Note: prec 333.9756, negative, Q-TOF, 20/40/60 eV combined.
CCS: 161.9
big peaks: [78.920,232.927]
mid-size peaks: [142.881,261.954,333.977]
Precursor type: [M-H]-. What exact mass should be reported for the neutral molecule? 334.9827. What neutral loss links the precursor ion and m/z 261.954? C3H4O2. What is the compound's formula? C11H14BrNO4S. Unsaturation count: 5. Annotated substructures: carboxylic acid; sulfonamide; benzene ring; aryl bromide. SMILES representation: Cc1ccc(Br)c(S(=O)(=O)N(C)C(C)C(=O)O)c1.
